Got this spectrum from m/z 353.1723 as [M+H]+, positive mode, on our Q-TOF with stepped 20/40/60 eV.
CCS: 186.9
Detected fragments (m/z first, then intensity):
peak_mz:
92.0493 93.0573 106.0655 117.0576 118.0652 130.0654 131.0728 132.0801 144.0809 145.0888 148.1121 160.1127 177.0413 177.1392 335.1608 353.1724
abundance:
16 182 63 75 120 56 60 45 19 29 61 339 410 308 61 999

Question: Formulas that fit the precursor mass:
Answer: C18H20N6O2 (+0.7 ppm), C20H29ClOS (+6.4 ppm), C22H24O4 (-6.9 ppm), C18H22F6 (+7.0 ppm), C16H27F2O4P (+10.0 ppm); 59 CHNOPSFCl formulas within 10 ppm
Question: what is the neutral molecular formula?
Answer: C18H20N6O2
Question: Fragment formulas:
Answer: 177.1392 C11H17N2+; 177.0413 C7H5N4O2+; 160.1127 C11H14N+; 118.0652 C8H8N+; 93.0573 C6H7N+
Question: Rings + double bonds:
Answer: 12
Question: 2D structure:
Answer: [nH]1nc(C(=O)N2CCCC2CCc2ccccn2)c2ncn(C)c(=O)c12
